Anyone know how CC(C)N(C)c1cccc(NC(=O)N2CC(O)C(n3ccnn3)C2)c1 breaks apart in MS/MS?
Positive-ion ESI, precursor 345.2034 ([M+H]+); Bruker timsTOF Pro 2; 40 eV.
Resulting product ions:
149.0714;100.0(C8H9N2O+) 109.0403;24.3(C5H5N2O+) 191.1185;19.5(C11H15N2O+) 86.0606;12.2(C4H8NO+) 155.0932;11.0(C6H11N4O+) 148.0631;10.2(C6H6N5+) 83.0609;9.6(C4H7N2+) 134.0477;6.2(C5H4N5+) 121.0767;5.8(C7H9N2+) 106.0650;5.7(C7H8N+) 135.0557;5.4(C7H7N2O+) 68.0498;4.3(C4H6N+) 147.0550;3.8(C8H7N2O+) 107.0734;3.5(C7H9N+) 97.0402;3.1(C4H5N2O+) 218.1307;2.6(C12H16N3O+)
